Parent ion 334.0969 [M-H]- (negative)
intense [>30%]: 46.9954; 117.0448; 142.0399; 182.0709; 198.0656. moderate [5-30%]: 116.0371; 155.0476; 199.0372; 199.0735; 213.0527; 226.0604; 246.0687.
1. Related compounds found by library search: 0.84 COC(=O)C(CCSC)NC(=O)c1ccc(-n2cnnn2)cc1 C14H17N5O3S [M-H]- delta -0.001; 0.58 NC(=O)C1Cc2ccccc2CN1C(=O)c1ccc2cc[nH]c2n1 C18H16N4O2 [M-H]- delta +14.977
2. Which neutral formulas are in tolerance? C10H21F3N3O2PS (-0.7 ppm), C13H21NO7S (+0.9 ppm), C14H17N5O3S (-3.1 ppm), C14H14FN5O4 (+3.6 ppm); 35 CHNOPSFCl formulas within 5 ppm
3. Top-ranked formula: C14H17N5O3S
4. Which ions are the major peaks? 46.9954 CH3S-
5. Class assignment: Organic acids and derivatives > Carboxylic acids and derivatives > Amino acids, peptides, and analogues
6. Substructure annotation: ester; amide; methoxy; thioether; benzene ring
7. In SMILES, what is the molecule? COC(=O)C(CCSC)NC(=O)c1cccc(-n2cnnn2)c1
8. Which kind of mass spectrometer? Orbitrap ID-X
9. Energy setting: NCE 30%
